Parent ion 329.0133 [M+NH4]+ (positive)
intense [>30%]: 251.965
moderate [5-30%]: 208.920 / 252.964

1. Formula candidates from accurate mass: C10H11Cl2NO4S (+2.9 ppm), C9H5F3NO6P (-3.8 ppm), C8H9NO8S2 (+8.1 ppm); 63 CHNOPSFCl formulas within 10 ppm
2. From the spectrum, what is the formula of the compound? C10H11Cl2NO4S
3. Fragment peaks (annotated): 251.965 C8H8Cl2NO2S+
4. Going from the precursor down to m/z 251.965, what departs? C2H7NO2
5. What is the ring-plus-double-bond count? 5
6. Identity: (3R)-3-(2,3-dichlorobenzenesulfonamido)butanoic acid
7. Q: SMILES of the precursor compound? CC(CC(=O)O)NS(=O)(=O)c1cccc(Cl)c1Cl
8. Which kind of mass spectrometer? Bruker timsTOF Pro 2
9. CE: 20 eV
10. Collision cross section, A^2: 168.1
